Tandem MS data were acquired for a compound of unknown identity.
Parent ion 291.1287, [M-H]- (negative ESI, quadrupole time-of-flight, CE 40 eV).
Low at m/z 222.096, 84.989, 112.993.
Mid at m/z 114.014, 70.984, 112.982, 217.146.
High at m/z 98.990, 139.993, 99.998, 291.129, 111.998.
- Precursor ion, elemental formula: C14H19N4OS-
- Assign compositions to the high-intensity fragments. 139.993 C4H2N3OS-; 111.998 C3H2N3S-; 99.998 C2H2N3S-
- Loss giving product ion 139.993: C10H17N
- Anyone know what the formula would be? C14H20N4OS
- Annotated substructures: amide, thioether
- Annotated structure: O=C(CSc1nnc[nH]1)NC12CC3CC(CC(C3)C1)C2
- Structure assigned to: N-(adamantan-1-yl)-2-(4H-1,2,4-triazol-3-ylsulfanyl)acetamide
